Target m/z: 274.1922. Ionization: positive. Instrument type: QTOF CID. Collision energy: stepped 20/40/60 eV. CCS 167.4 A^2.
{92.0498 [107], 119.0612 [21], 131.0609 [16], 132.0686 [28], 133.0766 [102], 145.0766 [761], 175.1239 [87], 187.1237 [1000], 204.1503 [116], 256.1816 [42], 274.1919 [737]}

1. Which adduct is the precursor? [M+H]+
2. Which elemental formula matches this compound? C16H23N3O
3. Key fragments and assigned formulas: 204.1503 C12H18N3+; 187.1237 C12H15N2+; 145.0766 C9H9N2+
4. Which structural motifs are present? amide, benzene ring, imidazole
5. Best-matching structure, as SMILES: CCCC(=O)NCCc1nc2ccccc2n1CCC
6. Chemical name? N-[2-(1-propyl-1H-1,3-benzodiazol-2-yl)ethyl]butanamide
